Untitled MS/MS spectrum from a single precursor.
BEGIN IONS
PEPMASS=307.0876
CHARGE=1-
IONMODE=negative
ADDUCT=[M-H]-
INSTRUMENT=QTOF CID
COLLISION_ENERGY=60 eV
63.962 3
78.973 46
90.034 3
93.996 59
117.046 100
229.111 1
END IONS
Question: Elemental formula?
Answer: C13H16N4O3S
Question: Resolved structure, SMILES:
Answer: c1(C(=O)N2CCN(S(C)(=O)=O)CC2)n[nH]c2ccccc12
